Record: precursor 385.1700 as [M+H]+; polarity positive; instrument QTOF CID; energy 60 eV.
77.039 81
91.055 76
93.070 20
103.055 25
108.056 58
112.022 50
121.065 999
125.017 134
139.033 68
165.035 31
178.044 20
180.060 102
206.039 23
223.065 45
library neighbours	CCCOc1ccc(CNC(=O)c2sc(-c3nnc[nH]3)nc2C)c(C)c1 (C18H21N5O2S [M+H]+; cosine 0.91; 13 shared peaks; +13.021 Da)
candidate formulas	C11H24F4N4O6 (-1.2 ppm), C20H24N4O2S (+1.9 ppm), C19H26ClFN2O3 (+2.9 ppm); 99 CHNOPSFCl formulas within 10 ppm
formula	C20H24N4O2S
fragments	180.060 C8H10N3S+, 125.017 C5H5N2S+, 121.065 C8H9O+, 91.055 C7H7+, 77.039 C6H5+
rdbe	11
groups	amide; benzene ring; pyrazole; thiazole
smiles	CCCOc1ccc(CNC(=O)c2sc(-c3cnn(C)c3)nc2C)c(C)c1
